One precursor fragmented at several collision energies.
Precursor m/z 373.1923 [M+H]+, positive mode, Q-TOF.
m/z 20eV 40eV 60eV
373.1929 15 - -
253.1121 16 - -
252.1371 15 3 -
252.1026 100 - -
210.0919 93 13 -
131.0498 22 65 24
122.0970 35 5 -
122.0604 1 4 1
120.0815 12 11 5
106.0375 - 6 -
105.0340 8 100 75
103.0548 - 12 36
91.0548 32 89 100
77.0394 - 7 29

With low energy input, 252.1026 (C16H14NO2+) is the prominent product ion; with high energy input, 91.0548 (C7H7+) is.
Formula: C24H24N2O2
Smiles: CN(Cc1ccccc1)C(=O)CC(NC(=O)c1ccccc1)c1ccccc1
